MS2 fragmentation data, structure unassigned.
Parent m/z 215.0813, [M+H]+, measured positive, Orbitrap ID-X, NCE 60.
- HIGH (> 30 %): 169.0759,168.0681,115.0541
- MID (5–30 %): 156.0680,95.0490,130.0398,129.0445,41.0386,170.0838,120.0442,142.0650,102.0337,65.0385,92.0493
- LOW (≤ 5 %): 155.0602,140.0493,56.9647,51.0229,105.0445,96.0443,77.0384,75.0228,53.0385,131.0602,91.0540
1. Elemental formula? C12H10N2O2
2. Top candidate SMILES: O=C(O)c1nc2ccccc2nc1C1CC1
